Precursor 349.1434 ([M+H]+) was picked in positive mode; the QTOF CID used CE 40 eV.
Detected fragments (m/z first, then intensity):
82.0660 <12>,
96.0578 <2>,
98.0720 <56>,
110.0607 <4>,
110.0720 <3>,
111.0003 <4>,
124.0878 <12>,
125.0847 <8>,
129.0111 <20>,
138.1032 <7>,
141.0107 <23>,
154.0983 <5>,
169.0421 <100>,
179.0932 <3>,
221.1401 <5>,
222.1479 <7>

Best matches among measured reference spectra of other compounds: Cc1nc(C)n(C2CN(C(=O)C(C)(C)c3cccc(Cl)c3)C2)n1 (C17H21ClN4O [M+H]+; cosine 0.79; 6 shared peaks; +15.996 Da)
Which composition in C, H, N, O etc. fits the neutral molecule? C17H21ClN4O2
Parent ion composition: C17H22ClN4O2+
Calculate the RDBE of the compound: 9
In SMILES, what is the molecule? Cc1nc(C)n(C2CN(C(=O)C(C)(C)Oc3cccc(Cl)c3)C2)n1
Compound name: 2-(3-chlorophenoxy)-1-[3-(3,5-dimethyl-1H-1,2,4-triazol-1-yl)azetidin-1-yl]-2-methylpropan-1-one
